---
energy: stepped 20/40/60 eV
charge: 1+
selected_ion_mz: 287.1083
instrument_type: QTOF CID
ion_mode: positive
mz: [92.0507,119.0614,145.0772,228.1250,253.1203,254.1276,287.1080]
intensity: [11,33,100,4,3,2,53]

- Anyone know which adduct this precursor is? [M+H]+
- what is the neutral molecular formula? C13H14N6S
- Please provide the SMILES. Cc1cccn2cc(CSc3nc(N)cc(N)n3)nc12
